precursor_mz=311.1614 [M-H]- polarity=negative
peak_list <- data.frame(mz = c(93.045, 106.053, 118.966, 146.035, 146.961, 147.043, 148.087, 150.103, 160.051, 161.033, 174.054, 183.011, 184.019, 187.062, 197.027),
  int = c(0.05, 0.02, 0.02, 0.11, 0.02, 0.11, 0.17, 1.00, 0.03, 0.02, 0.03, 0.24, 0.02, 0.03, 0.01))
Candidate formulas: C15H24N2O5 (+0.5 ppm), C18H29ClS (+2.6 ppm), C16H20N6O (-3.8 ppm); 16 CHNOPSFCl formulas within 5 ppm
Proposed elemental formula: C16H20N6O
Which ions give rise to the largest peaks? 150.103 C8H12N3-; 148.087 C8H10N3-; 146.035 C7H4N3O-
Inferred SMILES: C1CN(Cc2nc3nc(OC)ccc3[nH]2)CCC1c1ncc[nH]1
Instrument: Orbitrap ID-X
Energy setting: 60% (normalized)
